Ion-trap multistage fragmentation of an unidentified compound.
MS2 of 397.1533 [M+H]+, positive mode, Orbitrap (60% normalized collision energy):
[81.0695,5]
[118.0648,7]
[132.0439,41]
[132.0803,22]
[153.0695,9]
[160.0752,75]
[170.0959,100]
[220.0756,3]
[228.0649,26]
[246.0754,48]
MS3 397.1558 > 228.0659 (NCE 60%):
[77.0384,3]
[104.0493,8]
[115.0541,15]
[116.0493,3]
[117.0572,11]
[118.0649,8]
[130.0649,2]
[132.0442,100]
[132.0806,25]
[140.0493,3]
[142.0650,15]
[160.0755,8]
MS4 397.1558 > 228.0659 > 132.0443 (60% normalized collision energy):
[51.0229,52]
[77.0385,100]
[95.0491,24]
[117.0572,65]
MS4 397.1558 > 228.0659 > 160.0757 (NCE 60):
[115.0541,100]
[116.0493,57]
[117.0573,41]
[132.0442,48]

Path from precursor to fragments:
C25H21N2O3+ -(C12H11N)-> C13H10NO3+ -(C5H4O2)-> C8H6NO+
C25H21N2O3+ -(C12H11N)-> C13H10NO3+ -(C3O2)-> C10H10NO+
Formula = C25H20N2O3
Smiles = O=C(Nc1ccccc1-c1ccccc1)c1c(O)c2cccc3c2n(c1=O)CCC3
